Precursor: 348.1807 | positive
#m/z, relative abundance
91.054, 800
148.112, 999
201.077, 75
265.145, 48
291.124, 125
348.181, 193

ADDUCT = [M+H]+
NEUTRAL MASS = 347.1746
FORMULA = C20H21N5O
FRAGMENTS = 291.124 C17H15N4O+; 201.077 C10H9N4O+; 148.112 C10H14N+; 91.054 C7H7+
SMILES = O=C(NCc1ccnc(-n2cccn2)c1)N(Cc1ccccc1)C1CC1
INSTRUMENT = Orbitrap ID-X
COLLISION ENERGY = NCE 20
